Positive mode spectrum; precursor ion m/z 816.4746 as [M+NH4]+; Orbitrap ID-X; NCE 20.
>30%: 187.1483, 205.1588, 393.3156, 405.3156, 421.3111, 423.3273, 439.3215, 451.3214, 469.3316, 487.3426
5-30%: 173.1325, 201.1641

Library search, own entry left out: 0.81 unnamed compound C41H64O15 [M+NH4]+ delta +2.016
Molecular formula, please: C41H66O15
What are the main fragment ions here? 469.3316 C30H45O4+; 451.3214 C30H43O3+; 405.3156 C29H41O+
Assigned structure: C1(O)CC2(C)C(CCC3(C)C2CC=C2C4CC(C)(CO)CCC4(C(=O)OC4OC(CO)C(O)C(O)C4O)CCC23C)C(C)(CO)C1OC1OCC(O)C(O)C1O
